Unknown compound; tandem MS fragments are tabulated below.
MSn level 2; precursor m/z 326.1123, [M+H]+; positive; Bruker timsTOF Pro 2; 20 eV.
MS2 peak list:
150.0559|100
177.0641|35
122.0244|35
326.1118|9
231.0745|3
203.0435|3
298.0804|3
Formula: C15H14F3N3O2
Smiles: CCOc1ncccc1C(=O)N(CC(F)(F)F)c1ccccn1
